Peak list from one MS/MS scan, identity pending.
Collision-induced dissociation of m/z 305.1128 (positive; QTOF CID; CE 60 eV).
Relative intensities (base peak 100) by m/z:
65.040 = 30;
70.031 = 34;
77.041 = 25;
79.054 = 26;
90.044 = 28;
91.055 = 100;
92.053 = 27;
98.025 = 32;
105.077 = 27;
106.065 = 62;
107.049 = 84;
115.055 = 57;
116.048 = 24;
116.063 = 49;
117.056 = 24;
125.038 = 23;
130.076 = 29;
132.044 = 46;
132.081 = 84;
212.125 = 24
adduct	[M+H]+
formula	C15H16N2O5
smiles	COc1cc(C(=O)Nc2ccc(CC(C)C(=O)O)cc2)on1
name	3-[4-(3-methoxy-1,2-oxazole-5-amido)phenyl]-2-methylpropanoic acid
